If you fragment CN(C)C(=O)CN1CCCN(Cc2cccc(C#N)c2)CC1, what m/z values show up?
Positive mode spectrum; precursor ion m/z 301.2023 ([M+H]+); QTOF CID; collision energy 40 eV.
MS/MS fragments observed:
mass/charge|rel_int
82.0660|124
84.0816|268
116.0501|1000
159.0922|281
171.0921|148
173.1078|105
185.1075|226
228.1500|287
